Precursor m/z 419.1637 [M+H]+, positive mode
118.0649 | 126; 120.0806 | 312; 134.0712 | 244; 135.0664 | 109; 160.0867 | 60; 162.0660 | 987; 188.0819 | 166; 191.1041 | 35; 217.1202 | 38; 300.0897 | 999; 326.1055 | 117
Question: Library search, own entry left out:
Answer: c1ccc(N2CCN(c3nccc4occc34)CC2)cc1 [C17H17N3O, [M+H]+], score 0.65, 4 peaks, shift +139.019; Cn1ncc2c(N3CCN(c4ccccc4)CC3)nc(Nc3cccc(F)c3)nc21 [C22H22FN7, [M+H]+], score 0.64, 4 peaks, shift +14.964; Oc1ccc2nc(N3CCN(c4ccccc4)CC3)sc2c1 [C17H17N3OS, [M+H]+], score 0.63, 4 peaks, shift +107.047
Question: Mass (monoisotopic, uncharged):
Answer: 418.1560
Question: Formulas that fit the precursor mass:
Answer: C21H23F5O3 (-0.7 ppm), C24H23ClN4O (+0.9 ppm), C20H24FN4O3P (-1.4 ppm), C23H28Cl2N2O (-3.5 ppm), C27H21F3O (+4.7 ppm); 84 CHNOPSFCl formulas within 5 ppm
Question: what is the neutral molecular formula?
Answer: C24H23ClN4O
Question: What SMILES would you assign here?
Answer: O=C1CC(c2cccc(Cl)c2)Cc2nc(N3CCN(c4ccccc4)CC3)ncc21
Question: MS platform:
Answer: Orbitrap ID-X
Question: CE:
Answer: NCE 60%
